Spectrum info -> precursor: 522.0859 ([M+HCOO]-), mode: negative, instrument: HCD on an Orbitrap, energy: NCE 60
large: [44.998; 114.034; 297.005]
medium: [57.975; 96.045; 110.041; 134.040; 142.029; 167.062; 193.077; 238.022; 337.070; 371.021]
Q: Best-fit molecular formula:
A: C21H15F4N5O2S
Q: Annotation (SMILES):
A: CNC(=O)c1ccc(N2C(=S)N(c3cnc(C#N)c(C(F)(F)F)c3)C(=O)C23CCC3)cc1F
Q: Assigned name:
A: apalutamide
